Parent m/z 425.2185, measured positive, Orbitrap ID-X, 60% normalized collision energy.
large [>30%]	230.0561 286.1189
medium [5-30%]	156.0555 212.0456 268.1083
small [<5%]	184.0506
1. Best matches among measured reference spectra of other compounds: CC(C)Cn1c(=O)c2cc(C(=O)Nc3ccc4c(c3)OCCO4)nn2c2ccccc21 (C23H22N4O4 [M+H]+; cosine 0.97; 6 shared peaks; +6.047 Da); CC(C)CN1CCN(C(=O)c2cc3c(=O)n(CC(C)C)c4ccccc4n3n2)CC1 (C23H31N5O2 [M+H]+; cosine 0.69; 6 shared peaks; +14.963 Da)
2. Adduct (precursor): [M+H]+
3. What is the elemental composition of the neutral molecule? C23H28N4O4
4. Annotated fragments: 268.1083 C15H14N3O2+; 212.0456 C11H6N3O2+; 156.0555 C9H6N3+
5. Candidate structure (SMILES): CCOC(=O)C1CCCN(C(=O)c2cc3c(=O)n(CC(C)C)c4ccccc4n3n2)C1
6. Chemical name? ETHYL 1-[5-(2-METHYLPROPYL)-4-OXO-4H,5H-PYRAZOLO[1,5-A]QUINOXALINE-2-CARBONYL]PIPERIDINE-3-CARBOXYLATE
